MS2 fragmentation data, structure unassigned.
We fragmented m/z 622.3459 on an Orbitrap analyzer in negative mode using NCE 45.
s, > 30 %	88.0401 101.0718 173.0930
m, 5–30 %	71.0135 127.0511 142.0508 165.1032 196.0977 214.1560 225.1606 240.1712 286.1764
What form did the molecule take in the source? [M-H]-
Formula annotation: C30H49N5O9
Substructures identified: carboxylic acid, lactone, lactam, pyrrolidine
Candidate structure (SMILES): CCC(C)C1NC(=O)C2CCCN2C(=O)C(CC(C)C(=O)O)OC(=O)CCNC(=O)C(C)N(C)C(=O)C(C(C)C)N(C)C1=O
Name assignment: Destruxin D
